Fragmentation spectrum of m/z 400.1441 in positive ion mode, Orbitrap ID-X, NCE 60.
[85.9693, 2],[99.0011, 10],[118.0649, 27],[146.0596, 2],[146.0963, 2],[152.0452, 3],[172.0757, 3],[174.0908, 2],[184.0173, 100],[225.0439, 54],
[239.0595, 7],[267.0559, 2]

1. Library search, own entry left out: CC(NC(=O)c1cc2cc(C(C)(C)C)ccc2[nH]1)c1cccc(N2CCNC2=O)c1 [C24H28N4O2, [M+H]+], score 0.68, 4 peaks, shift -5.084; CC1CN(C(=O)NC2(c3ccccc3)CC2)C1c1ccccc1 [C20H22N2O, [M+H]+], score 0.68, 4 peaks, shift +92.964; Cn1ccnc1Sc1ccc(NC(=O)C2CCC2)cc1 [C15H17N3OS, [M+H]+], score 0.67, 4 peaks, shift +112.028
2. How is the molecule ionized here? [M+H]+
3. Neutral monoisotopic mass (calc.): 399.1365
4. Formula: C19H21N5O3S
5. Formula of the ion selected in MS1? C19H22N5O3S+
6. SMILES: Cn1c(=O)c2nc(SCC(=O)N3CCCc4ccccc43)n(C)c2n(C)c1=O
